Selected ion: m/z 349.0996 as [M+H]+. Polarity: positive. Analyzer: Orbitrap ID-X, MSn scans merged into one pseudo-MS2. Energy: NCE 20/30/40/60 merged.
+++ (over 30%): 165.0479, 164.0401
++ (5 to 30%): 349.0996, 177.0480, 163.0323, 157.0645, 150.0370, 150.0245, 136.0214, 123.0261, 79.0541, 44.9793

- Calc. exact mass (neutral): 348.0932
- Precursor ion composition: C20H17N2O2S+
- Fragment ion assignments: 177.0480 C9H9N2S+; 165.0479 C8H9N2S+; 164.0401 C8H8N2S+; 163.0323 C8H7N2S+; 150.0245 C7H6N2S+
- Formula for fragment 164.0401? C8H8N2S+
- Which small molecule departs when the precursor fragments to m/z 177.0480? C11H8O2
- From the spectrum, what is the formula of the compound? C20H16N2O2S
- What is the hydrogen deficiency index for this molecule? 14
- Structural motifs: amide, benzene ring, thiazole
- Putative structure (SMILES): Cc1ccc2nc(NC(=O)COc3cccc4ccccc34)sc2c1
